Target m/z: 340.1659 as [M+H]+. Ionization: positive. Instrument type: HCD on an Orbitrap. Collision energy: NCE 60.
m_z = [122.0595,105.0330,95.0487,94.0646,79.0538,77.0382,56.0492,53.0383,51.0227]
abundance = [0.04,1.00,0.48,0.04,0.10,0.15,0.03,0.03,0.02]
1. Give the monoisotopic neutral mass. 339.1583
2. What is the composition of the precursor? C19H22N3O3+
3. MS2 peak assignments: 105.0330 C7H5O+; 79.0538 C6H7+; 77.0382 C6H5+
4. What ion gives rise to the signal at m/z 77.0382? C6H5+
5. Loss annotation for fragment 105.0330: C12H17N3O2
6. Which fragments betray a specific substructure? 105.0330 = benzoyl; 77.0382 = phenyl
7. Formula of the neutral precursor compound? C19H21N3O3
8. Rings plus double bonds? 11
9. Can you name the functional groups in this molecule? amide; benzene ring; pyridine; piperazine
10. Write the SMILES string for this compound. CCc1cc(C(=O)N2CCN(C(=O)c3ccccc3)CC2)cc(=O)[nH]1
11. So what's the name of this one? 4-(4-benzoylpiperazine-1-carbonyl)-6-ethyl-1,2-dihydropyridin-2-one
